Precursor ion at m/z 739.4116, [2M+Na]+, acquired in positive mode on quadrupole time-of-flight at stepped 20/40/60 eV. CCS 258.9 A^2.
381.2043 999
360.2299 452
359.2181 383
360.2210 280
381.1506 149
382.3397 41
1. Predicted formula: C18H26N6O2
